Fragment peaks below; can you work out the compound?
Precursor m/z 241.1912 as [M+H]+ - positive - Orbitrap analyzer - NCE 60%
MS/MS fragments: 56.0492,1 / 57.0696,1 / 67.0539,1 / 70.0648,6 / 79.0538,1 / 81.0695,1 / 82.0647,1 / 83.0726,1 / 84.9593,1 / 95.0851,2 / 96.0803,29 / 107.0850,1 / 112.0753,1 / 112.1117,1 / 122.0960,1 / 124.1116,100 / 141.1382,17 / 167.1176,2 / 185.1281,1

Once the [M+H]+ adduct is accounted for, M = 241.1912 - 1.0073 = 240.1839 Da.
Formula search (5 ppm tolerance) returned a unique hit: C13H24N2O2 [+0.6 ppm; RDBE 3].
Can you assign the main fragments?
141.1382 C8H17N2+, loss of a Boc group, as isobutene + CO2 (C5H8O2)
124.1116 C8H14N+, loss of C5H11NO2
96.0803 C6H10N+, loss of C7H15NO2
70.0648 C4H8N+, loss of C9H17NO2; pyrrolinium (proline/pyrrolidine immonium)
Annotation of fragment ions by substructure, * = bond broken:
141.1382 *N1CCCC12CCCNC2
124.1116 *CCCC1(*)CCCNC1
96.0803 *CC1(*)CCCNC1
70.0648 *CCCNC*
Structure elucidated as CC(C)(C)OC(=O)N1CCCC12CCCNC2; its formula is C13H24N2O2.
